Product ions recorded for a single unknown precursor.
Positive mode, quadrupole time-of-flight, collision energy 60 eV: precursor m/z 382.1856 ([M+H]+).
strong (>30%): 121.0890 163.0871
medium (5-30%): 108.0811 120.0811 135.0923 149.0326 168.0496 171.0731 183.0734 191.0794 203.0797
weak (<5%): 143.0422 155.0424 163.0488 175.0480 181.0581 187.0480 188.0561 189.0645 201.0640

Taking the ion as [M+H]+, the neutral mass is 382.1856 - 1.0073 = 381.1783 Da.
Formula: C18H22F3N5O, +1.8 ppm, RDBE 9 (one of 61 candidates at 10 ppm).
Explaining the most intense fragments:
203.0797 C9H10F3N2+, loss of C9H13N3O
191.0794 C8H10F3N2+, loss of C10H13N3O
183.0734 C9H9F2N2+, loss of C9H14FN3O
171.0731 C8H9F2N2+, loss of C10H14FN3O
163.0871 C9H11N2O+, loss of C9H12F3N3
149.0326 C5H4F3N2+, loss of C13H19N3O
120.0811 C8H10N+, loss of C10H13F3N4O
Q: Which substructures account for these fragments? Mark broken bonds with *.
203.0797 *CCCC(C*)c1ncc(C(F)(F)F)[nH]1
163.0871 *C(=O)NCc1cc(C)nc(C)c1
149.0326 *C(*)c1ncc(C(F)(F)F)[nH]1
120.0811 *Cc1cc(C)nc(C)c1
Everything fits Cc1cc(CNC(=O)N2CCCC(c3ncc(C(F)(F)F)[nH]3)C2)cc(C)n1, a C18H22F3N5O molecule.
Why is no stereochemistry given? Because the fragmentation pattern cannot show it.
